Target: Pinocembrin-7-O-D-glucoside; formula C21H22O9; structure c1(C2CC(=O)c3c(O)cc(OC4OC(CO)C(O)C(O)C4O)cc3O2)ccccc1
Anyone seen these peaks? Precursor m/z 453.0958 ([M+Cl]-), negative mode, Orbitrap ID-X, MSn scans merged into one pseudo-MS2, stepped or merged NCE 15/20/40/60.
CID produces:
mass/charge: 63.024; 65.003; 107.014; 145.066; 151.004; 213.056; 255.066
rel. int.: 83; 88; 85; 67; 83; 119; 999
ion: C5H3-; C4HO-; C6H3O2-; -; C7H3O4-; C13H9O3-; C15H11O4-
